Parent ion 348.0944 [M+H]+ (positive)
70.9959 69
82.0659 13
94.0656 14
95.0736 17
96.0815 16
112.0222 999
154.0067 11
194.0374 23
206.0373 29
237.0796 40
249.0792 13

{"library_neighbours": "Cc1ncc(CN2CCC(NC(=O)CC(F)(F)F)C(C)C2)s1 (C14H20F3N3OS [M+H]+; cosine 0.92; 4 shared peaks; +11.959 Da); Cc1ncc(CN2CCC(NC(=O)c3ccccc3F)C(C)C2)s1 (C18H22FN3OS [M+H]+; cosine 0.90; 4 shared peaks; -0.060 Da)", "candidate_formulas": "C16H23Cl2NOS (-1.8 ppm), C17H18ClN3OS (+3.5 ppm), C11H19F2NO7S (+6.0 ppm), C12H12F3N5O4 (+8.6 ppm), C9H17Cl2F2N7O (+9.1 ppm); 87 CHNOPSFCl formulas within 10 ppm", "formula": "C17H18ClN3OS", "name": "5-chloro-2-{1-[(2-methyl-1,3-thiazol-5-yl)methyl]piperidin-4-yl}-1,3-benzoxazole", "smiles": "Cc1ncc(CN2CCC(c3nc4cc(Cl)ccc4o3)CC2)s1", "instrument": "Bruker timsTOF Pro 2", "collision_energy": "40 eV", "ccs": "180.6"}
